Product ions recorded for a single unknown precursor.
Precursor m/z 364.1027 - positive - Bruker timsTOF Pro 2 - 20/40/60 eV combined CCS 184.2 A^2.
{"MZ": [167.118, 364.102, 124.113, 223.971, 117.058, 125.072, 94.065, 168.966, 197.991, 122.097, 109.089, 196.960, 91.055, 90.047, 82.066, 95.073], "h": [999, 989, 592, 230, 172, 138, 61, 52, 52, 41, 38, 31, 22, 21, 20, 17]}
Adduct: [M+H]+
Formula: C17H22BrN3O
Smiles: CC1CN(C2CC2)CC1NC(=O)N1Cc2ccc(Br)cc2C1
